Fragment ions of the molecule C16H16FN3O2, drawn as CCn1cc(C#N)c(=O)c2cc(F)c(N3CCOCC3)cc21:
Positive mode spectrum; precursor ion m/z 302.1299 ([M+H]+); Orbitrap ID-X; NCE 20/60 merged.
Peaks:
210.066:3[C12H8N3O+] 214.041:3[C11H5FN3O+] 215.049:23 230.073:12[C12H9FN3O+] 272.083:2[C14H11FN3O2+] 274.099:15[C14H13FN3O2+] 302.130:100[C16H17FN3O2+]
